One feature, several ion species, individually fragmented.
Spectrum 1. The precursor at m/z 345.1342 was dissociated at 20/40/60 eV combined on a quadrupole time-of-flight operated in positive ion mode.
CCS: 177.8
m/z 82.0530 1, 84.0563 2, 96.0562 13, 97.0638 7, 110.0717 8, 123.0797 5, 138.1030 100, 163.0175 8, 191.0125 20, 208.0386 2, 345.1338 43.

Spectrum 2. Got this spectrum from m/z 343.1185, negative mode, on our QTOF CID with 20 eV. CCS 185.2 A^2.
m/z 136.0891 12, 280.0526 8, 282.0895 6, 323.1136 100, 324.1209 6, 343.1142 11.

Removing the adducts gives 344.1269 from 345.1342 as [M+H]+; 344.1258 from 343.1185 as [M-H]-.
{"formula": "C15H16F4N4O", "fragments": "from the [M-H]- precursor, 324.1209 C15H15F3N4O-, 323.1136 C15H14F3N4O-", "smiles": "Cc1nnc(C(NC(=O)c2cccc(C(F)(F)F)c2F)C(C)C)[nH]1", "name": "2-fluoro-N-[2-methyl-1-(5-methyl-4H-1,2,4-triazol-3-yl)propyl]-3-(trifluoromethyl)benzamide"}
